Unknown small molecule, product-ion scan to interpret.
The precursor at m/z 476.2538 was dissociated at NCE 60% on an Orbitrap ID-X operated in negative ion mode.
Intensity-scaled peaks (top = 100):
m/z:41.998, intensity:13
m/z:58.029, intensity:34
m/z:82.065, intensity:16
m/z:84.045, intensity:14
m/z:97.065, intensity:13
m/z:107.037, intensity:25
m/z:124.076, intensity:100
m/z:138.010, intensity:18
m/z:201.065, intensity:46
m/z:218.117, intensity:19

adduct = [M-H]-
formula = C28H35N3O4
groups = amide; methoxy; benzene ring; piperidine
smiles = COc1ccc(C(=O)N(C2CCCC2)C2(C(=O)NCc3ccccc3)CCN(C(C)=O)CC2)cc1
name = 1-ACETYL-N-BENZYL-4-(N-CYCLOPENTYL4-METHOXYBENZAMIDO)PIPERIDINE-4-CARBOXAMIDE
